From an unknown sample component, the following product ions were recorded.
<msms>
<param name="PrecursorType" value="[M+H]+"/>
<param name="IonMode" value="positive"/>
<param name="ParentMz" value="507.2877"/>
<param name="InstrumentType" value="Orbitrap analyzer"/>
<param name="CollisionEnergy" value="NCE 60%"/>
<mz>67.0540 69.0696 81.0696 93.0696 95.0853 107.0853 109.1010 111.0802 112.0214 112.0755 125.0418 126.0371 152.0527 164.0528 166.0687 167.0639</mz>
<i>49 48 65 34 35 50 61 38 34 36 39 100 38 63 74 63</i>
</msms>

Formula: C27H42N2O5S
Class: Phenylpropanoids and polyketides > Macrolides and analogues > Epothilones and analogues
Smiles: CC(=Cc1csc(C)n1)C1CC2OC2(C)CCCC(C)C(O)C(C)C(=O)C(C)(C)C(O)CC(=O)N1
Name: Ixabepilone
